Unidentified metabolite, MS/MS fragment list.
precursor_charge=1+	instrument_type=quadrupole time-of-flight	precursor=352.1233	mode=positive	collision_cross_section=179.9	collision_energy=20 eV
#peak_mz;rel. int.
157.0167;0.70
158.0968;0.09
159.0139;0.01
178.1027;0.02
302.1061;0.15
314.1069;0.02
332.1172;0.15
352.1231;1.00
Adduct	[M+H]+
Neutral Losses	FH (hydrogen fluoride) to 332.1172
Formula	C17H19ClFN3O2
Smiles	C1(c2ccccc2)CN(C(=O)c2nn(C)c(C)c2Cl)CC1(F)CO
